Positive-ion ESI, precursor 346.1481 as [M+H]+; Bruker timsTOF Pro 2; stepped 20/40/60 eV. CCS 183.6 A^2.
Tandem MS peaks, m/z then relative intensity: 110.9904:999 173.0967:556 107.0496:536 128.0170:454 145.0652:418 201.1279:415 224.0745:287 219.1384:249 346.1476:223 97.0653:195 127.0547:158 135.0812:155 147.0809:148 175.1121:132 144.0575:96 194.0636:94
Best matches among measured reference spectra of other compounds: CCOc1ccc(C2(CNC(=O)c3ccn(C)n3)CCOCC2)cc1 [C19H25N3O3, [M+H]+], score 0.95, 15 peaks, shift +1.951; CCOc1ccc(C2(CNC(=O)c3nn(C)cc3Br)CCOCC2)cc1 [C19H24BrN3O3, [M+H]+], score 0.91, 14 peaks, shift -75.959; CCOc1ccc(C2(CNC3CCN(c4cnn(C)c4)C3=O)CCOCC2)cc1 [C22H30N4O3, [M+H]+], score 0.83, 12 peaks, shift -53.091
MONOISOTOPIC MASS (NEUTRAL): 345.1399
Candidate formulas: C9H24FN7O2S2 (-2.5 ppm), C13H22F3NO6 (+2.6 ppm), C19H23NO3S (+2.8 ppm), C15H27Cl2F2NO (-8.6 ppm); 57 CHNOPSFCl formulas within 10 ppm
What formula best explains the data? C19H23NO3S
Peak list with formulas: 173.0967 C12H13O+, 110.9904 C5H3OS+, 107.0496 C7H7O+
Resolved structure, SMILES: CCOc1ccc(C2(CNC(=O)c3cccs3)CCOCC2)cc1
Name: N-{[4-(4-ethoxyphenyl)oxan-4-yl]methyl}thiophene-2-carboxamide
